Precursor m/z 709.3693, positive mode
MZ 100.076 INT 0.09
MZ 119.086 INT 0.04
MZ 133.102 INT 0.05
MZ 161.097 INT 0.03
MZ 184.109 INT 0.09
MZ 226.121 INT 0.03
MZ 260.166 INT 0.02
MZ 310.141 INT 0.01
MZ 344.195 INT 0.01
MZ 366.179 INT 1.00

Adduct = [2M+Na]+
Formula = C19H25N3O3
Fragments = 366.179 C19H25N3NaO3+, 184.109 C11H15NNa+, 133.102 C10H13+, 119.086 C9H11+, 100.076 C5H10NO+
Rdbe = 9
Groups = amide, benzene ring, morpholine
Name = 3-(3,5-dimethylphenyl)-1-[(2R,3S)-2-methyl-3-(3-methyl-1,2,4-oxadiazol-5-yl)morpholin-4-yl]propan-1-one
Smiles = C(CC(=O)N1CCOC(C)C1c1nc(C)no1)c1cc(C)cc(C)c1
Instrument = Bruker timsTOF Pro 2
Collision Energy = 60 eV
Ccs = 250.3
